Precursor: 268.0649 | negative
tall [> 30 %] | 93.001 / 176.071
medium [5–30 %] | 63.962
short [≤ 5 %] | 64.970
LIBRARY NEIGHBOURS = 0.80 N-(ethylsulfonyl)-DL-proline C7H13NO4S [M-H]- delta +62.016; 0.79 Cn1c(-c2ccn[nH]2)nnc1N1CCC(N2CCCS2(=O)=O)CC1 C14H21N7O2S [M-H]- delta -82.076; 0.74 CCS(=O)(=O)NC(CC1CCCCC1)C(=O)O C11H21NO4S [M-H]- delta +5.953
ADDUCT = [M-H]-
FORMULA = C12H15NO4S
FRAGMENTS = 176.071 C10H10NO2-, 93.001 C2H5O2S-, 63.962 O2S-
GROUPS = carboxylic acid, sulfonamide, benzene ring
SMILES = c1ccc2c(c1)CC(C(=O)O)N(S(=O)(=O)CC)C2
INSTRUMENT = Orbitrap ID-X
COLLISION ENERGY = 30% (normalized)
